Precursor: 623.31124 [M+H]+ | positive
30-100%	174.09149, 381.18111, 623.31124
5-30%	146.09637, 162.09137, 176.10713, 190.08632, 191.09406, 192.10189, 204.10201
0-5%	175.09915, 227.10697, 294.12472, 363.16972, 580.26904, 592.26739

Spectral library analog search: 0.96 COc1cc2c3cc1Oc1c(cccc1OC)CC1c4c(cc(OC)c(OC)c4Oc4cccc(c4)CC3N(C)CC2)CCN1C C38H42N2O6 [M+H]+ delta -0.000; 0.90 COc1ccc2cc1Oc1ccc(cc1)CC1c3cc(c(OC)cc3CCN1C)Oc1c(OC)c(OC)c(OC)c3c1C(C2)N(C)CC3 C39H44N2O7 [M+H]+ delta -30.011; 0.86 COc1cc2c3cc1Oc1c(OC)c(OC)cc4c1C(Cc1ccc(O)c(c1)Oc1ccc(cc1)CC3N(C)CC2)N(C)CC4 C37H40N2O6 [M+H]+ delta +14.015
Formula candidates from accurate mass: C38H42N2O6 (-0.5 ppm), C33H51ClN2O3S2 (+1.6 ppm), C24H49Cl2FN6O7 (+2.5 ppm), C23H41ClF6N10O (-2.9 ppm), C21H45F3N10O4S2 (+3.4 ppm); 268 CHNOPSFCl formulas within 5 ppm
Elemental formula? C38H42N2O6
Class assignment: Lignans, neolignans and related compounds
Output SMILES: COc1ccc2cc1Oc1ccc(cc1)CC1c3cc(c(OC)cc3CCN1C)Oc1c(OC)c(OC)cc3c1C(C2)N(C)CC3
Compound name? Pheanthine
What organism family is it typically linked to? Menispermaceae
Instrument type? Orbitrap ID-X
CE: stepped or merged NCE 20/45/60
